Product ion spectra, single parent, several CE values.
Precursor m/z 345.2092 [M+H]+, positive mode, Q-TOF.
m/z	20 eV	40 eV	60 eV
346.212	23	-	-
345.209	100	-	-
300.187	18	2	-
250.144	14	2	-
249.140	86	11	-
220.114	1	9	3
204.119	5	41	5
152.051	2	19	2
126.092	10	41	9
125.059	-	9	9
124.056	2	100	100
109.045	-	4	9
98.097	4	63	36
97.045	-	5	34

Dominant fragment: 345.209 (C19H26FN4O+) at low energy, 124.056 (C7H7FN+) at high energy.
Fragments: 300.187 C18H23FN3+; 249.140 C14H18FN2O+; 204.119 C13H15FN+; 152.051 C8H7FNO+; 126.092 C7H12NO+; 124.056 C7H7FN+; 98.097 C6H12N+; 97.045 C6H6F+
Formula: C19H25FN4O
Smiles: Cc1cc(C)n(CC2CCCCN2C(C(N)=O)c2ccc(F)cc2)n1
